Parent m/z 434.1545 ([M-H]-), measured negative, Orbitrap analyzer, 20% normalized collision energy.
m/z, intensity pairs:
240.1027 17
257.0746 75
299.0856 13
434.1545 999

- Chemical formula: C24H25N3O3S
- Exercise: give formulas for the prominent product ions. 257.0746 C14H13N2OS-
- How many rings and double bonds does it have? 14
- Structure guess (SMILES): COc1ccccc1CCNC(=O)C1CCCc2sc(NC(=O)c3ccccc3)nc21
